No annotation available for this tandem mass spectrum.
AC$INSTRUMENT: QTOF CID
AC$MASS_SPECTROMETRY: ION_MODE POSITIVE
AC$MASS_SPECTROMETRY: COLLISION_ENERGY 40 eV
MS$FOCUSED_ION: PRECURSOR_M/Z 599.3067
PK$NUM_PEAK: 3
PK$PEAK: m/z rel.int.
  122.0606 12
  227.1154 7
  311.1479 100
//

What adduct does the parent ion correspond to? [2M+Na]+. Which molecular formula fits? C15H20N4O2. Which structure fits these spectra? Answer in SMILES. CCc1[nH]ccc1C(=O)NC(C)(c1noc(C)n1)C1CC1. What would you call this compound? N-[1-cyclopropyl-1-(5-methyl-1,2,4-oxadiazol-3-yl)ethyl]-2-ethyl-1H-pyrrole-3-carboxamide.
